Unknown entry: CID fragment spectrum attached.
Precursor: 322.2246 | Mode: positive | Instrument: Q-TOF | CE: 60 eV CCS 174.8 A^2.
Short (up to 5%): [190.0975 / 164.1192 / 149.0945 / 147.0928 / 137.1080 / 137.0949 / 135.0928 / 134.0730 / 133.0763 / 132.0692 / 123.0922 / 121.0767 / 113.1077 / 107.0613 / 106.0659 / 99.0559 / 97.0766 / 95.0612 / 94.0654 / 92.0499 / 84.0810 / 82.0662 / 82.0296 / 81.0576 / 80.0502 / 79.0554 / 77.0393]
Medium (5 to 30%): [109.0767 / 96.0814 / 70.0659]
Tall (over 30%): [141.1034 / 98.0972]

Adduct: [M+H]+
Formula: C16H27N5O2
Smiles: C(=O)(NCC1CCCN1C)NC1CCOC1c1cnn(C)c1C
